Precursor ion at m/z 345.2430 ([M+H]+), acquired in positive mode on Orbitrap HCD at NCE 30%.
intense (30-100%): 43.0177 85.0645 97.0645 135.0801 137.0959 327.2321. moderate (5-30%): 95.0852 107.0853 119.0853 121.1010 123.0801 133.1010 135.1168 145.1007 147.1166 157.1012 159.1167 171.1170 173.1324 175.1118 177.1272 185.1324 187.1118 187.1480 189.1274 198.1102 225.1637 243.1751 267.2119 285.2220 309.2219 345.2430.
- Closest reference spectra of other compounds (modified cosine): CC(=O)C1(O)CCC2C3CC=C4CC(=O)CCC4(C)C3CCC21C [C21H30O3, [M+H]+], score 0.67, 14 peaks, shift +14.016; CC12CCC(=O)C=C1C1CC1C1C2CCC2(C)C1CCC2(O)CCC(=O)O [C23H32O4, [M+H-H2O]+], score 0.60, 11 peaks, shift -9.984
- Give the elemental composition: C22H32O3
- Parent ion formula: C22H33O3+
- Losses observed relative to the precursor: H2O (water) to 327.2321, H4O2 (two waters) to 309.2219
- Predicted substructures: ketone, alcohol, steroid-type tetracycle
- Inferred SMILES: O=C(C)C1CCC2C3CC(C)C4=CC(=O)CCC4(C)C3C(O)CC12C
- Substance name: medrysone
